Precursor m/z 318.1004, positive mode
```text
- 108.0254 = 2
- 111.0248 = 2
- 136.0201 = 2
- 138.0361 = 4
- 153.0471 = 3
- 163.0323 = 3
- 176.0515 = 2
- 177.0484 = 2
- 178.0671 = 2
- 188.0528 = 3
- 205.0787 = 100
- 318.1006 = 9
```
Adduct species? [M+H]+. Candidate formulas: C11H21F2NO3S2 (+0.1 ppm), C14H12FN5O3 (+2.2 ppm), C11H18F3NO4S (+7.1 ppm), C11H22ClFNO4P (-8.8 ppm), C12H11F4N5O (+9.9 ppm); 54 CHNOPSFCl formulas within 10 ppm. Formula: C14H12FN5O3. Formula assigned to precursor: C14H13FN5O3+. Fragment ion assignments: 205.0787 C11H10FN2O+; 138.0361 C7H5FNO+. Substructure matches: amide; benzene ring; pyrrolidine; aryl fluoride. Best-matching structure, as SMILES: NC(=O)c1noc(C2CCCN2c2nc3cc(F)ccc3o2)n1. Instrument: Bruker timsTOF Pro 2. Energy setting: 20/40/60 eV combined. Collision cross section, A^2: 167.6.
